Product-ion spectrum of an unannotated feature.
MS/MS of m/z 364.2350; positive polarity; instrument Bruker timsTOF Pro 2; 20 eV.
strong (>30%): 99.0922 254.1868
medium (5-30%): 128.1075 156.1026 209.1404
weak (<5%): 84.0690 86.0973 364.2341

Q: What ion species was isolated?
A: [M+H]+
Q: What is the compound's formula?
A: C18H29N5O3
Q: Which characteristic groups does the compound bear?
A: amide; tertiary amine; piperazine
Q: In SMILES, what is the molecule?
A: CCC(C)C(NC(C)=O)C(=O)N1CCN(C)C(c2nc(C3CC3)no2)C1
